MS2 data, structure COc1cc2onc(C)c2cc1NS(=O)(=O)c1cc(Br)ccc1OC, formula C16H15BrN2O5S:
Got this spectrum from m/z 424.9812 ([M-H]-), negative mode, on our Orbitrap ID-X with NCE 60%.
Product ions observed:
(78.9184) 999, (96.9291) 28, (184.9604) 149, (248.9222) 39
